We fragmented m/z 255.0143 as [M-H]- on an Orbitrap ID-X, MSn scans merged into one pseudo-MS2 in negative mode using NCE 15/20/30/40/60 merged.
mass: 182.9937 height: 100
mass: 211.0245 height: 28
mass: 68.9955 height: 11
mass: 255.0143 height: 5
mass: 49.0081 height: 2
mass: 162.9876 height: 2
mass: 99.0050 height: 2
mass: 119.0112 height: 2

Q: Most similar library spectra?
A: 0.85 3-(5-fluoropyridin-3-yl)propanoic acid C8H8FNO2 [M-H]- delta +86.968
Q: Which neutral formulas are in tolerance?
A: C11H7ClF2N2O (+0.3 ppm), C10H7F2N2O2P (+1.0 ppm), C7H8F3N2O3P (-3.5 ppm), C5H8F4O7 (+3.8 ppm), C8H8ClF3N2O2 (-4.2 ppm); 17 CHNOPSFCl formulas within 5 ppm
Q: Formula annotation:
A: C8H8ClF3N2O2
Q: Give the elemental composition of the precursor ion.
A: C8H7ClF3N2O2-
Q: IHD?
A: 4
Q: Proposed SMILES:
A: FC(F)(F)c1nn(C(C)C(=O)O)c(C)c1Cl
